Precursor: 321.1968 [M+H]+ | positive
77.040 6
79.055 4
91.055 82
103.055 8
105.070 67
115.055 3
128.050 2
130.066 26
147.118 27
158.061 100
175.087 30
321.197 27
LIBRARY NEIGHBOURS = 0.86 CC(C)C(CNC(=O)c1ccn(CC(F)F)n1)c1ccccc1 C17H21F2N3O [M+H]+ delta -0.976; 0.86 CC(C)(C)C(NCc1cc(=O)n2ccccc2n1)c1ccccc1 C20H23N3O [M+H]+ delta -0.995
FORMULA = C21H24N2O
FRAGMENTS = 158.061 C10H8NO+, 105.070 C8H9+, 91.055 C7H7+
DIAGNOSTIC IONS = 91.055 = benzyl/tropylium; 77.040 = phenyl
SMILES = CC(C)(C)C(NCc1cc2ccccc2[nH]c1=O)c1ccccc1
NAME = 3-{[(2,2-dimethyl-1-phenylpropyl)amino]methyl}-1,2-dihydroquinolin-2-one
INSTRUMENT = Bruker timsTOF Pro 2
COLLISION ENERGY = 20/40/60 eV combined
CCS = 179.7
